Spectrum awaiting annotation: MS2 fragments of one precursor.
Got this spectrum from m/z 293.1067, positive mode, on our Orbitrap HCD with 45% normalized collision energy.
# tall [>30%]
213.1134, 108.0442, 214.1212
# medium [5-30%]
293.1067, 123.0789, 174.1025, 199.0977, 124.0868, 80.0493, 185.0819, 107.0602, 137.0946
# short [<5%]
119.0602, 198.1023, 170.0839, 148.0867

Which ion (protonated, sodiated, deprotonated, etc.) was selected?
[M+H]+
Formula:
C13H16N4O2S
In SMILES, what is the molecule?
CCc1cc(NCc2ccc(S(C)(=O)=O)nc2)ncn1
